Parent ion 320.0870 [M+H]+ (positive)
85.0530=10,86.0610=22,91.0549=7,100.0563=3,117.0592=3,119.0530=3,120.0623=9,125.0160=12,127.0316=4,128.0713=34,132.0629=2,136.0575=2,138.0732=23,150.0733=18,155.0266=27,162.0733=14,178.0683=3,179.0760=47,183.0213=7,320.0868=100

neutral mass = 319.0787
formula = C14H16ClF2NO3
fragments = 179.0760 C7H11F2NO2+, 150.0733 C6H10F2NO+, 138.0732 C5H10F2NO+, 128.0713 C6H10NO2+, 86.0610 C4H8NO+
smiles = Cc1cc(Cl)ccc1OCC(=O)N1CCC(O)(C(F)F)C1
instrument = Bruker timsTOF Pro 2
collision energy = stepped 20/40/60 eV
ccs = 174.1
